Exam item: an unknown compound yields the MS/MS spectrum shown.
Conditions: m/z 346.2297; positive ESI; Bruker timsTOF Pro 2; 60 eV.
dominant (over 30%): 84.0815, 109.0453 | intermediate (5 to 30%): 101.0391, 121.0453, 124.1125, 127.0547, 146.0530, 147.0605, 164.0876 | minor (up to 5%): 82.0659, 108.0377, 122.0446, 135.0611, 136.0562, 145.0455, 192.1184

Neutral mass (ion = [M+H]+): 346.2297 - 1.0073 = 345.2224 Da.
There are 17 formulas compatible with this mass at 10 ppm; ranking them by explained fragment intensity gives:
C20H28FN3O +2.3 ppm, 99%
C13H25F2N9 +6.7 ppm, 79%
C17H29F2N3O2 -1.0 ppm, 61%
The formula C20H28FN3O best accounts for the observed fragments, at +2.3 ppm and RDBE 8.
Identify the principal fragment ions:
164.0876 C10H11FN+, loss of C10H18N2O
147.0605 C10H8F+, loss of C10H21N3O
146.0530 C10H7F+, loss of C10H22N3O
145.0455 C10H6F+, loss of C10H23N3O
124.1125 C8H14N+, loss of C12H15FN2O
121.0453 C8H6F+, loss of C12H23N3O
109.0453 C7H6F+, loss of C13H23N3O; fluorobenzyl
84.0815 C5H10N+, loss of C15H19FN2O
82.0659 C5H8N+, loss of C15H21FN2O
Structural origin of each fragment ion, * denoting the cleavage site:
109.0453 *C(*)c1ccc(F)cc1
84.0815 *CN1CCCC1
82.0659 *CN1CCCC1
On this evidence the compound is N-cyclopropyl-2-(4-fluorophenyl)-2-{3-[(pyrrolidin-1-yl)methyl]pyrrolidin-1-yl}acetamide (C20H28FN3O), SMILES O=C(NC1CC1)C(c1ccc(F)cc1)N1CCC(CN2CCCC2)C1.
